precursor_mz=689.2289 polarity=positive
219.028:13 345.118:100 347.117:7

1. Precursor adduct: [2M+H]+
2. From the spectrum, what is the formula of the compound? C17H17FN4OS
3. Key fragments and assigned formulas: 345.118 C17H18FN4OS+; 219.028 C12H8FOS+
4. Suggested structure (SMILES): Cc1sc(C(=O)NCc2nnc(C)n2C)cc1-c1ccc(F)cc1
5. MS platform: Bruker timsTOF Pro 2
6. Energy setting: 40 eV
7. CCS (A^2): 244.8
